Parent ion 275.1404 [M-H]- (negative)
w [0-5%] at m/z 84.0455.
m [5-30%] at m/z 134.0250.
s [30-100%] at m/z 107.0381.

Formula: C15H20N2O3. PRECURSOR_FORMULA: C15H19N2O3-. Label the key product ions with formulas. 134.0250 C7H4NO2-; 107.0381 C6H5NO-. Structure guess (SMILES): COc1ccccc1NC(=O)CCCNC(=O)C1CC1. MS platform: Bruker timsTOF Pro 2. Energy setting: 60 eV. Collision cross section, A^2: 167.0.
